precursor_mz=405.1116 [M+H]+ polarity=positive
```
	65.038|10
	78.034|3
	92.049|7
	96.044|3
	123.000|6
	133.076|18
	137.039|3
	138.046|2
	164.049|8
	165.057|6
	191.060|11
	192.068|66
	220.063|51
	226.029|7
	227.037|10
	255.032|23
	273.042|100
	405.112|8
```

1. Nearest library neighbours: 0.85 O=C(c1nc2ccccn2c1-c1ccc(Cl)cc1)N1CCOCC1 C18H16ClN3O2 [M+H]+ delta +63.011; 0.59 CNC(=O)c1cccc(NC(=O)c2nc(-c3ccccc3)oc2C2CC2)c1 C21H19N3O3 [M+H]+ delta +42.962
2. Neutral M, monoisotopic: 404.1040
3. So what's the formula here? C22H17ClN4O2
4. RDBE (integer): 16
5. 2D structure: CC(=O)Nc1ccc(NC(=O)c2nc3ccccn3c2-c2ccc(Cl)cc2)cc1
6. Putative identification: 3-(4-CHLOROPHENYL)-N-(4-ACETAMIDOPHENYL)IMIDAZO[1,2-A]PYRIDINE-2-CARBOXAMIDE
7. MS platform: Orbitrap ID-X, MSn scans merged into one pseudo-MS2
8. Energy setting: merged NCE 20/30/40/60
